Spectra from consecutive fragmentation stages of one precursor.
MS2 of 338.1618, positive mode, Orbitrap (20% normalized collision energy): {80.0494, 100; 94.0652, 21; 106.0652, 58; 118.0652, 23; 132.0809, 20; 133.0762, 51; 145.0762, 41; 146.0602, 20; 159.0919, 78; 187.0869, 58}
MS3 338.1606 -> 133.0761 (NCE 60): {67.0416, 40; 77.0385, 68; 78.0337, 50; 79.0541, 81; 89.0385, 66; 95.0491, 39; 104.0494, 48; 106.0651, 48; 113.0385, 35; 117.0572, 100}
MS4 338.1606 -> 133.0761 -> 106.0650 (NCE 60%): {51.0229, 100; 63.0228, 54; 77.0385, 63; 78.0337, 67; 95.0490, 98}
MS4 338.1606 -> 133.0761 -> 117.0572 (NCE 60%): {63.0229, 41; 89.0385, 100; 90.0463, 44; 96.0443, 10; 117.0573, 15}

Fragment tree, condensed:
C18H20N5O2+ -(C10H11N3O2)-> C8H9N2+ -(CHN)-> C7H8N+
C18H20N5O2+ -(C10H11N3O2)-> C8H9N2+ -(H2N)-> C8H7N+
Adduct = [M+H]+
Formula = C18H19N5O2
Smiles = O=C(Cn1cccc1)N1CC(n2cc(COc3ccccc3)nn2)C1
